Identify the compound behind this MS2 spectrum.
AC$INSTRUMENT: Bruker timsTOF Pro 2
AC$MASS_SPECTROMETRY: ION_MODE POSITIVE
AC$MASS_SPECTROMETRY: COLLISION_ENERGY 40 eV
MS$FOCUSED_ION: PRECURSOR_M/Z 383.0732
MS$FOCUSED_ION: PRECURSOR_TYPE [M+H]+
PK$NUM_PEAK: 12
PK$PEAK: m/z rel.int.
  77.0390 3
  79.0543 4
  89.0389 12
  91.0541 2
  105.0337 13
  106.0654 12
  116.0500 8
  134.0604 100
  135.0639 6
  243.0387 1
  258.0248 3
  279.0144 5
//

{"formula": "C18H17Cl2FN2O2", "smiles": "NCc1ccc(C(=O)N2CCOC(c3cc(F)c(Cl)cc3Cl)C2)cc1"}
